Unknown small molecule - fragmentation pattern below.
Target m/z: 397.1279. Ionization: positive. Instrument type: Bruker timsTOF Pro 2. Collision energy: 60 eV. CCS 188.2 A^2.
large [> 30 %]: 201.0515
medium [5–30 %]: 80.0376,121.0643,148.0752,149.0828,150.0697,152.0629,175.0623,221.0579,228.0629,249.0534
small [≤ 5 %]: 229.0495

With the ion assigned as [M+H]+, the free molecule has mass 397.1279 - 1.0073 = 396.1206.
Taking C21H15F3N4O from the 175 candidates at 10 ppm (+2.1 ppm error, RDBE 15).
Peak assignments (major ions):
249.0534 C14H8F3O+, loss of C7H8N4
221.0579 C13H8F3+, loss of C8H8N4O
201.0515 C13H7F2+, loss of C8H9FN4O
175.0623 C8H7N4O+, loss of C13H9F3
Likely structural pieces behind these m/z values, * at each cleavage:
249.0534 *C(=O)c1ccccc1-c1ccc(C(F)(F)F)cc1
221.0579 *c1ccccc1-c1ccc(C(F)(F)F)cc1
175.0623 *C(=O)Nc1ccc2nc(C)nn2c1
Our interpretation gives N-{2-methyl-[1,2,4]triazolo[1,5-a]pyridin-6-yl}-4'-(trifluoromethyl)-[1,1'-biphenyl]-2-carboxamide (C21H15F3N4O): O=C(Nc1ccc2nc(C)nn2c1)c1ccccc1-c1ccc(C(F)(F)F)cc1
